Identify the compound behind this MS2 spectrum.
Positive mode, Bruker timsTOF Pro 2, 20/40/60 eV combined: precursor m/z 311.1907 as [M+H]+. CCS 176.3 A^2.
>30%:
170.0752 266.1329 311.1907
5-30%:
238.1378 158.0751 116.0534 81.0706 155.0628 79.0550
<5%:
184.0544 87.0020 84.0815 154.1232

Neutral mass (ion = [M+H]+): 311.1907 - 1.0073 = 310.1834 Da.
Of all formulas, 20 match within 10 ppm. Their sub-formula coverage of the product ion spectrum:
C15H26N4OS +2.2 ppm, 91%
C14H28ClFN2O2 +3.5 ppm, 80%
C8H23FN10S +7.2 ppm, 54%
Assigned: C15H26N4OS; ppm error +2.2; rings + double bonds 5.
Observed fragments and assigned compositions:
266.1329 C13H20N3OS+, loss of dimethylamine or ethylamine (C2H7N)
238.1378 C12H20N3S+, loss of C3H7NO
170.0752 C7H12N3S+, loss of C8H15NO
158.0751 C6H12N3S+, loss of C9H15NO
155.0628 C7H11N2S+, loss of C8H16N2O
87.0020 C2H3N2S+, loss of C13H24N2O
84.0815 C5H10N+, loss of C10H17N3OS
81.0706 C6H9+, loss of C9H18N4OS
79.0550 C6H7+, loss of C9H20N4OS
Pieces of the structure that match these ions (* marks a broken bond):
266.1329 *C(=O)C1(CNc2nc(C(C)(C)C)ns2)CCCC1
238.1378 *C1(CNc2nc(C(C)(C)C)ns2)CCCC1
170.0752 *CNc1nc(C(C)(C)C)ns1
158.0751 *Nc1nc(C(C)(C)C)ns1
These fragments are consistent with 1-{[(3-tert-butyl-1,2,4-thiadiazol-5-yl)amino]methyl}-N,N-dimethylcyclopentane-1-carboxamide, C15H26N4OS (CN(C)C(=O)C1(CNc2nc(C(C)(C)C)ns2)CCCC1).
